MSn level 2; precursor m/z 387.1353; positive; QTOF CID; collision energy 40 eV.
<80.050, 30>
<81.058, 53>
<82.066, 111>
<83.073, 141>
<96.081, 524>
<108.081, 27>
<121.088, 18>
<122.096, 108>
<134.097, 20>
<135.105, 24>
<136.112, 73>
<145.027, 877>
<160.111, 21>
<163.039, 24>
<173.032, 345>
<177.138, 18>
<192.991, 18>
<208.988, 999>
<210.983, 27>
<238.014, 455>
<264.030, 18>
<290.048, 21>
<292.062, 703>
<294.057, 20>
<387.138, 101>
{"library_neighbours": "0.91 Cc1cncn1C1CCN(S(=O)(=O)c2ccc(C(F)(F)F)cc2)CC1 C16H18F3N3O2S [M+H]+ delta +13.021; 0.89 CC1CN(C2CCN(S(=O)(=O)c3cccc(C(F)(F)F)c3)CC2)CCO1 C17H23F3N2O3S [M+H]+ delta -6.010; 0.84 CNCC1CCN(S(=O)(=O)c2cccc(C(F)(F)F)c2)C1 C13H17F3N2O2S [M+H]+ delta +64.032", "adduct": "[M+H]+", "candidate_formulas": "C24H14N6 (+0.1 ppm), C18H21F3N2O2S (+1.1 ppm), C11H18F4N8OS (+5.1 ppm), C11H24FN6O4PS (-5.5 ppm), C16H29F2O2PS2 (-8.9 ppm); 145 CHNOPSFCl formulas within 10 ppm", "formula": "C18H21F3N2O2S", "fragments": "292.062 C12H13F3NO2S+; 238.014 C8H7F3NO2S+; 208.988 C7H4F3O2S+; 145.027 C7H4F3+; 96.081 C6H10N+", "smiles": "O=S(=O)(c1ccc(C(F)(F)F)cc1)N1CCC(n2c(C)ccc2C)CC1"}
